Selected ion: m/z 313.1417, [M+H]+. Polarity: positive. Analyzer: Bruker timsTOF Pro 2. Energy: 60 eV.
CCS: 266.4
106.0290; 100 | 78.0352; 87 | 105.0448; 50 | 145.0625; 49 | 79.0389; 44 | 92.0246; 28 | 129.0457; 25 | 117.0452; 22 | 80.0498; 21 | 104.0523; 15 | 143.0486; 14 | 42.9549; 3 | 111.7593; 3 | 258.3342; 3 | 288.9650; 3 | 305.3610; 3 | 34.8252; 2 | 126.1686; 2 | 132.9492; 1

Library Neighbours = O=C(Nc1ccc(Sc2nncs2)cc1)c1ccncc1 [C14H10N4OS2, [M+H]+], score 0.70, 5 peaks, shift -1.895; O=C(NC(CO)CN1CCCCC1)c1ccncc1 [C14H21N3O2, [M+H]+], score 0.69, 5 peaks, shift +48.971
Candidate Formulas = C9H22Cl2N8 (-0.1 ppm), C12H17FN6O3 (-0.6 ppm), C13H25ClO6 (+1.5 ppm), C15H16N6O2 (+3.0 ppm); 42 CHNOPSFCl formulas within 10 ppm
Formula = C15H16N6O2
Fragments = 106.0290 C6H4NO+; 105.0448 C6H5N2+; 78.0352 C5H4N+
Smiles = CCCc1nc(Cn2cc(NC(=O)c3ccncc3)cn2)no1
